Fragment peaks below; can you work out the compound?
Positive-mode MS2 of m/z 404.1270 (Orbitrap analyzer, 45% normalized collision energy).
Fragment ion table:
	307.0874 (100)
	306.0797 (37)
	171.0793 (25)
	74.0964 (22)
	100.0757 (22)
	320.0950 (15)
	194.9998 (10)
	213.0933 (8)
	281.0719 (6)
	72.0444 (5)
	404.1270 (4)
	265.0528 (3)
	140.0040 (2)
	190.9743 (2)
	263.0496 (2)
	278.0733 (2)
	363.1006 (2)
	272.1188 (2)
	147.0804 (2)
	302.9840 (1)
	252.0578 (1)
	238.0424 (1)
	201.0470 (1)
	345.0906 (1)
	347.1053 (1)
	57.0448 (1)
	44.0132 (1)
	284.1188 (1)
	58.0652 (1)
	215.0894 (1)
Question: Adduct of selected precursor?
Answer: [M+H]+
Question: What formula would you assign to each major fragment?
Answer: 320.0950 C19H15ClN3+; 306.0797 C18H13ClN3+
Question: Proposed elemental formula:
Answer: C22H18ClN5O
Question: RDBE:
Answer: 16
Question: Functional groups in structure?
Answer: benzene ring, aryl chloride
Question: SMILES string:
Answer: Cc1nnc(CC2C=C(c3ccc(Cl)cc3)c3ccccc3-n3c(C)nnc32)o1
Question: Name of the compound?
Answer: BET-BAY 002
